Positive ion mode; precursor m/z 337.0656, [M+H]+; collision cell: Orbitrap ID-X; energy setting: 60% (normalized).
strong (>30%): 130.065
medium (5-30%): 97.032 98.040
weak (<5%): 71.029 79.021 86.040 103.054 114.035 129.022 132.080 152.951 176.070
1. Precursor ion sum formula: C15H14FN2O4S+
2. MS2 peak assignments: 130.065 C9H8N+, 98.040 C5H5FN+
3. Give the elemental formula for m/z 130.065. C9H8N+
4. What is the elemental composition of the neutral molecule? C15H13FN2O4S
5. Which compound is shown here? (3S)-2-[(5-fluoropyridin-3-yl)sulfonyl]-1,2,3,4-tetrahydroisoquinoline-3-carboxylic acid
6. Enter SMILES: O=C(O)C1Cc2ccccc2CN1S(=O)(=O)c1cncc(F)c1
